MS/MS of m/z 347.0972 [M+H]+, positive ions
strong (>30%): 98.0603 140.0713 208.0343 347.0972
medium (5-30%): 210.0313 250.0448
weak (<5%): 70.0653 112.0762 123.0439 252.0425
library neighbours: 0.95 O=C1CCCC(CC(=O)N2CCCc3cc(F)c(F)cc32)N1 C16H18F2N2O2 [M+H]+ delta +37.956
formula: C15H17ClF2N2O3
precursor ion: C15H18ClF2N2O3+
smiles: O=C(CC1CCCC(=O)N1)Nc1cccc(Cl)c1OCC(F)F
name: N-[3-chloro-2-(2,2-difluoroethoxy)phenyl]-2-(6-oxopiperidin-2-yl)acetamide
instrument: Bruker timsTOF Pro 2
collision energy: 20 eV
ccs: 179.1
